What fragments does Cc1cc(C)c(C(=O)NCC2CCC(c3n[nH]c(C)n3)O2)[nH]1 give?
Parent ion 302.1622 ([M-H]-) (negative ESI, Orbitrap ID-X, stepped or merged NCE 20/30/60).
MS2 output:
strong (>30%): 302.162 [C15H20N5O2-] 122.072 [C6H8N3-] 181.109 [C8H13N4O-]
medium (5-30%): 94.066 [C6H8N-] 82.041 [C3H4N3-] 41.998 [CNO-] 179.082 [C9H11N2O2-] 163.098 [C8H11N4-] 207.088 [C9H11N4O2-] 41.014 137.072 [C7H9N2O-]
weak (<5%): 108.056 [C5H6N3-] 121.064 [C6H7N3-] 95.049 [C4H5N3-] 136.087 [C7H10N3-] 189.078 [C9H9N4O-]
